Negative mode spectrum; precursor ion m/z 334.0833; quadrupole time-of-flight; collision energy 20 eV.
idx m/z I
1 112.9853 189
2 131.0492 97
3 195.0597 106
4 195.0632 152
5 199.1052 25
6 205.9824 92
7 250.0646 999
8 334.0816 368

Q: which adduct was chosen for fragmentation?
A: [M-H]-
Q: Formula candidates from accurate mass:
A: C10H14F5N3O4 (+0.4 ppm), C15H17ClF3NO2 (+1.7 ppm), C16H12F3N3O2 (+7.2 ppm); 81 CHNOPSFCl formulas within 10 ppm
Q: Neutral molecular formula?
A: C15H17ClF3NO2
Q: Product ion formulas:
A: 250.0646 C13H13ClNO2-, 131.0492 C9H7O-
Q: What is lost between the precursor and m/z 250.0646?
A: C2H3F3
Q: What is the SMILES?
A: O=C(CC(F)(F)F)NCC1(c2ccccc2Cl)CCOCC1
Q: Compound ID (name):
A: N-{[4-(2-chlorophenyl)oxan-4-yl]methyl}-3,3,3-trifluoropropanamide
